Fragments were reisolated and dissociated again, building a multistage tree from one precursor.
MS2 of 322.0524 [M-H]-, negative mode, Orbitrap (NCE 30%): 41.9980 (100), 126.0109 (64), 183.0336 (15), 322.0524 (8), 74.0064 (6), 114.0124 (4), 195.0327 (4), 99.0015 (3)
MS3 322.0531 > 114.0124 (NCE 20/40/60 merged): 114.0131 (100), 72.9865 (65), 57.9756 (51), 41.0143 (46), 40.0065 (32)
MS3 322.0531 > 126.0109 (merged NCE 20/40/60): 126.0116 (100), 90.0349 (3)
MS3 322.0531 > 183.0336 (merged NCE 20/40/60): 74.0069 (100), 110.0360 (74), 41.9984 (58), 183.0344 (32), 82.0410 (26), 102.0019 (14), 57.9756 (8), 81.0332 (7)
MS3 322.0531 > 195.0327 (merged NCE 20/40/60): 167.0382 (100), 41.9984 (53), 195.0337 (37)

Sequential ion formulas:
C13H13ClN5OS- -(C7H8N4OS)-> C6H5ClN-
C13H13ClN5OS- -(C5H5N3S)-> C8H8ClN2O-
C13H13ClN5OS- -(C4H5N3S)-> C9H8ClN2O-
Elemental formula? C13H14ClN5OS. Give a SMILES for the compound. Cc1nnc(N2CC(NC(=O)Nc3cccc(Cl)c3)C2)s1.
